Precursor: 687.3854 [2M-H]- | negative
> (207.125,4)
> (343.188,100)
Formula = C17H24N6O2
Smiles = C1CC(c2cc(O)nc(N(C)C)n2)CN1C(=O)c1cn[nH]c1C(C)C
Name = 2-(dimethylamino)-6-{1-[5-(propan-2-yl)-1H-pyrazole-4-carbonyl]pyrrolidin-3-yl}pyrimidin-4-ol
Instrument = Bruker timsTOF Pro 2
Collision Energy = 40 eV
Ccs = 260.3
